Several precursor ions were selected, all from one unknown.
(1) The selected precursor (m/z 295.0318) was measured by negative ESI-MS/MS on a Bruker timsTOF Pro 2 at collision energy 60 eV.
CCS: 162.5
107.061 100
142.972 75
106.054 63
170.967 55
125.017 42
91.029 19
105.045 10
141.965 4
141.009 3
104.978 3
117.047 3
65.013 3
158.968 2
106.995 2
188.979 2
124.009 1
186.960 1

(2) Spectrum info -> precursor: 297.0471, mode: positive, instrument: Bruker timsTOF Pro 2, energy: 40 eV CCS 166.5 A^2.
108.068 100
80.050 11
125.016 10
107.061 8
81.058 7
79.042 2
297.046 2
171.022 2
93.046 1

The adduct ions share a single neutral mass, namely 296.0391 from 295.0318 as [M-H]-; 296.0398 from 297.0471 as [M+H]+.
Question: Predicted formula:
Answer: C13H13ClN2O2S
Question: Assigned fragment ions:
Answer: from the [M+H]+ precursor, 125.016 C7H6Cl+, 108.068 C6H8N2+, 107.061 C6H7N2+, 80.050 C5H6N+
Question: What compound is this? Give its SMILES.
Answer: Cc1cnccc1NS(=O)(=O)c1ccc(Cl)cc1C
